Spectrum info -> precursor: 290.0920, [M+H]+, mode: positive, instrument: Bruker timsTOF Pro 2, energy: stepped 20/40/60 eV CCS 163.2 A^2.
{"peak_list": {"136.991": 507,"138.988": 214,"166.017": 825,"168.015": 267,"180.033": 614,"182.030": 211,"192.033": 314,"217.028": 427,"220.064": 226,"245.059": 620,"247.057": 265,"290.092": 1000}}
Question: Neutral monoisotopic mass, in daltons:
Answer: 289.0843
Question: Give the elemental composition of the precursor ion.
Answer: C12H13ClN7+
Question: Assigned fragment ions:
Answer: 220.064 C11H11ClN3+; 192.033 C9H7ClN3+; 180.033 C8H7ClN3+; 166.017 C7H5ClN3+; 136.991 C6H2ClN2+
Question: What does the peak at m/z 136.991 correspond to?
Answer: C6H2ClN2+
Question: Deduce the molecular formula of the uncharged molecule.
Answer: C12H12ClN7
Question: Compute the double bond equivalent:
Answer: 10
Question: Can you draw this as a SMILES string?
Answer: N#Cc1cnc(N2CCCC(c3nnn[nH]3)C2)c(Cl)c1
